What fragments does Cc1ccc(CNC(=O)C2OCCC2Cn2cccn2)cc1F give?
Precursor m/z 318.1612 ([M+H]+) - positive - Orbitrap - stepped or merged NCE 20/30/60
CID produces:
MAJOR, above 30% of base peak: 123.060	250.124
MODERATE, 5-30%: 83.049	179.081	151.086	128.070	318.161	103.054
MINOR, below 5%: 55.054
